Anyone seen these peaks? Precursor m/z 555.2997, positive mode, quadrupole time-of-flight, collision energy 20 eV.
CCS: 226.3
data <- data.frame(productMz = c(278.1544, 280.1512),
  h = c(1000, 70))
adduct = [2M+H]+
neutral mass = 277.1460
formula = C11H23N3O3S
